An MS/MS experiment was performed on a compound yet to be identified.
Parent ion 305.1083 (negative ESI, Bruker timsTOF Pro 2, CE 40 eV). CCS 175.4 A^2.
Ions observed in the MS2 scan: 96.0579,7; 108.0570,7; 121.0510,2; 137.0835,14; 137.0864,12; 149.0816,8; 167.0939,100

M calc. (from [M-H]-): 305.1083 + 1.0073 = 306.1156 Da
Of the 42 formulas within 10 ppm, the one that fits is C14H18N4O2S (+1.7 ppm, RDBE 8).
Fragment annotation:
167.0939 C7H11N4O-, loss of C7H6OS
149.0816 C7H9N4-, loss of C7H8O2S
137.0835 C6H9N4-, loss of C8H8O2S
108.0570 C5H6N3-, loss of C9H11NO2S
96.0579 C4H6N3-, loss of C10H11NO2S
Assign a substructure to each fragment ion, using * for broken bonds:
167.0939 *N1CCOC(c2nc(C)n[nH]2)C1
108.0570 *CC(*)c1nc(C)n[nH]1
96.0579 *C(*)c1nc(C)n[nH]1
Output: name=1-[2-(3-methyl-1H-1,2,4-triazol-5-yl)morpholin-4-yl]-2-(5-methylthiophen-2-yl)ethan-1-one; formula=C14H18N4O2S; smiles=Cc1n[nH]c(C2CN(C(=O)Cc3ccc(C)s3)CCO2)n1
